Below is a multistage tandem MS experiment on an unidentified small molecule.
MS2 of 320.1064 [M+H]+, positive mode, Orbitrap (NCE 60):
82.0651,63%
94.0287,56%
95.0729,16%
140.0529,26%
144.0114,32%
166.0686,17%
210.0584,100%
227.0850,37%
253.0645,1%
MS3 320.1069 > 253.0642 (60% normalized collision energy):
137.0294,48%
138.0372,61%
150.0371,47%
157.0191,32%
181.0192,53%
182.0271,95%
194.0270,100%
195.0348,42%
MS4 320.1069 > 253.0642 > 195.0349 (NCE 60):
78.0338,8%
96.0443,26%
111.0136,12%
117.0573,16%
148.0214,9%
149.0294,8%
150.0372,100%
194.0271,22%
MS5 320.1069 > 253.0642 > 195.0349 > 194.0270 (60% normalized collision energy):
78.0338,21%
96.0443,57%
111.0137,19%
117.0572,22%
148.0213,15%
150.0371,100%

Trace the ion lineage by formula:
C15H18N3O3S+ -(C4H5N)-> C11H13N2O3S+ -(C2H4NO)-> C9H9NO2S+ -(H)-> C9H8NO2S+
{"formula": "C15H17N3O3S", "smiles": "Cc1nc(C2CCN(C(=O)c3ccc[nH]3)CC2)sc1C(=O)O"}
